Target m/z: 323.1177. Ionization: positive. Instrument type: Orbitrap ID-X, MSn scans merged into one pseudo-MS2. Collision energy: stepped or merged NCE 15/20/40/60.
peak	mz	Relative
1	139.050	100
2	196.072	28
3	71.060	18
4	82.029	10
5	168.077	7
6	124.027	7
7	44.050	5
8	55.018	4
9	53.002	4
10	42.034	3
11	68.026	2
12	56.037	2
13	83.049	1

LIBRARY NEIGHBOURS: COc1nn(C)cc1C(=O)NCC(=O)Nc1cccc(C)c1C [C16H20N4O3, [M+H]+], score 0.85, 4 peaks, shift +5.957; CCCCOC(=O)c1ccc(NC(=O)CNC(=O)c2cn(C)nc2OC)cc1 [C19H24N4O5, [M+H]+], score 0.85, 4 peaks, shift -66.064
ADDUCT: [M+H]+
FORMULA: C14H18N4O3S
FRAGMENTS: 196.072 C8H10N3O3+, 168.077 C7H10N3O2+, 139.050 C6H7N2O2+, 82.029 C4H4NO+, 71.060 C3H7N2+
SMILES: c1ccc(CCNC(=O)CNC(=O)c2cn(C)nc2OC)s1
